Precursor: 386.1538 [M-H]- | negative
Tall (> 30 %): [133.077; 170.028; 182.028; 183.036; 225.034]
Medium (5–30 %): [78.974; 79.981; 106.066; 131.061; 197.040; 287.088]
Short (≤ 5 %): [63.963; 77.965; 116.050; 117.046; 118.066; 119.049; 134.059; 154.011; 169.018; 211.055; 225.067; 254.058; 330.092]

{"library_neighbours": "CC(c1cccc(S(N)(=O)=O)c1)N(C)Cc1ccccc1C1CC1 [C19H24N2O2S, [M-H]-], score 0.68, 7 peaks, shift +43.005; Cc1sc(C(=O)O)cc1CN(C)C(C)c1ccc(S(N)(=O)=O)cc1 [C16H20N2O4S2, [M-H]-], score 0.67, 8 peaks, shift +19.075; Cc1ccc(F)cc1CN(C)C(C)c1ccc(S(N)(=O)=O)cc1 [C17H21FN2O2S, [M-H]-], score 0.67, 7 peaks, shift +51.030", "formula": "C20H25N3O3S", "fragments": "183.036 C8H9NO2S-; 182.028 C8H8NO2S-; 170.028 C7H8NO2S-; 133.077 C8H9N2-; 131.061 C8H7N2-; 106.066 C7H8N-; 79.981 H2NO2S-; 78.974 HNO2S-", "rdbe": "10", "smiles": "c1(C2N(C(=O)NCc3ccc(S(N)(=O)=O)cc3C)CC2(C)C)ccccc1", "instrument": "Bruker timsTOF Pro 2", "collision_energy": "60 eV", "ccs": "192.1"}
